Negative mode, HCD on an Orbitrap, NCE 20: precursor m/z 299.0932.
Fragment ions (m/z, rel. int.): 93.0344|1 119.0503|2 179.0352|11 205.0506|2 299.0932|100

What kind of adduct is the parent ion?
[M-H]-
Which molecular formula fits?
C17H16O5
Can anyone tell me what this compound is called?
Farrerol
SMILES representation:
Cc1c(O)c(C)c2c(c1O)C(=O)CC(c1ccc(O)cc1)O2
